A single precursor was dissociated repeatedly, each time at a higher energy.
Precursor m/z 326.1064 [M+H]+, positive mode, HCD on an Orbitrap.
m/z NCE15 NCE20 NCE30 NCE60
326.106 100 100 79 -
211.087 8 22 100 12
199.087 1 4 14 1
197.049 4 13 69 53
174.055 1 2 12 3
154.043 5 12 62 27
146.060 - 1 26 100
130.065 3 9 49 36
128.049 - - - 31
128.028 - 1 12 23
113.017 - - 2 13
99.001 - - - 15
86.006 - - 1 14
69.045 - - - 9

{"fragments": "211.087 C13H11N2O+, 199.087 C12H11N2O+, 197.049 C7H9N4OS+, 154.043 C6H8N3S+, 130.065 C9H8N+, 128.049 C9H6N+, 128.028 C4H6N3S+, 113.017 C4H5N2S+", "formula": "C16H15N5OS", "smiles": "Cc1nnc(N2CC(NC(=O)c3ccc4ccccc4n3)C2)s1"}
